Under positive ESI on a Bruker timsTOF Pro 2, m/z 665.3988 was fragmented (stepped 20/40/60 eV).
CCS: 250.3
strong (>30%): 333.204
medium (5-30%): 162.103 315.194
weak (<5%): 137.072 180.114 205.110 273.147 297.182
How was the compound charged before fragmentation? [2M+H]+. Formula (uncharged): C16H24N6O2. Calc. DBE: 8. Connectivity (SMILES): Cn1cnnc1C1CC(O)C(CNC(=O)c2ccnn2CCC)C1.
